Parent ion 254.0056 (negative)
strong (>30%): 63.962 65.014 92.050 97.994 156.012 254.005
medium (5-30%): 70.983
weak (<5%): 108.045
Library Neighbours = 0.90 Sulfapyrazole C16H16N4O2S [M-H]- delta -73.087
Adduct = [M-H]-
Candidate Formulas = C14H3F2NO2 (-1.2 ppm), C6H7F2N3O4S (+1.3 ppm), C5H5F3N5O2P (-1.6 ppm), C9H9N3O2S2 (-2.9 ppm), C7H3F2N7S (-3.9 ppm); 16 CHNOPSFCl formulas within 5 ppm
Formula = C9H9N3O2S2
Precursor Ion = C9H8N3O2S2-
Fragments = 156.012 C6H6NO2S-; 97.994 C3H2N2S-; 92.050 C6H6N-; 63.962 O2S-
Rdbe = 7
Class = Benzenoids > Benzene and substituted derivatives > Benzenesulfonamides
Smiles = Nc1ccc(S(=O)(=O)Nc2nccs2)cc1
Name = sulfathiazole
Instrument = Orbitrap ID-X, MSn scans merged into one pseudo-MS2
Collision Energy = merged NCE 20/30/40/60
